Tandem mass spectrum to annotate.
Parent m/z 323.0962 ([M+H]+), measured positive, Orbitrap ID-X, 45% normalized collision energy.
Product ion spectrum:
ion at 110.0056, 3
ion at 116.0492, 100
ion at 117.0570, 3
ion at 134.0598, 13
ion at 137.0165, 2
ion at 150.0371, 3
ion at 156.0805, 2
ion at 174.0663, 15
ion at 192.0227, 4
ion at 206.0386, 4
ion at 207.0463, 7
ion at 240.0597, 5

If [M+H]+ is correct, the neutral compound is 323.0962 - 1.0073 = 322.0889 Da.
Only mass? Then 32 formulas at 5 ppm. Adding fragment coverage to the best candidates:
C17H14N4OS +0.3 ppm, 100%
C9H16ClFN8S -0.6 ppm, 100%
C7H18ClF2N6O2P +1.2 ppm, 94%
C14H15FN4O2S -3.3 ppm, 100%
C15H19N2O2PS -4.8 ppm, 88%
Tied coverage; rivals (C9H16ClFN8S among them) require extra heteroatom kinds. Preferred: C17H14N4OS, +0.3 ppm, RDBE 13.
Product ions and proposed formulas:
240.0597 C13H10N3S+, loss of C4H5NO
207.0463 C9H9N3OS+, loss of C8H6N
206.0386 C9H8N3OS+, loss of C8H7N
192.0227 C8H6N3OS+, loss of C9H9N
117.0570 C8H7N+, loss of C9H8N3OS
116.0492 C8H6N+, loss of C9H9N3OS
Suggested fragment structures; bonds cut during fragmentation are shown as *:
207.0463 *n1nc(-c2cccs2)n(C2CC2)c1=O
206.0386 *n1nc(-c2cccs2)n(C2CC2)c1=O
117.0570 *Cc1ccccc1C#N
116.0492 *Cc1ccccc1C#N
This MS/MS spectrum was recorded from n1(C2CC2)c(-c2cccs2)nn(Cc2ccccc2C#N)c1=O, which has the formula C17H14N4OS.
